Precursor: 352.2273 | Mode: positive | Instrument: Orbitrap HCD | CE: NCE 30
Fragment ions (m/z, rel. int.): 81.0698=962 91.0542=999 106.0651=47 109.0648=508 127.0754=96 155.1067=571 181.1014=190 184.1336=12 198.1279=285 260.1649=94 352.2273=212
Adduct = [M+H]+
Formula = C23H29NO2
Smiles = c1ccccc1CN(Cc1ccccc1)C1CCC(C(=O)OCC)CC1
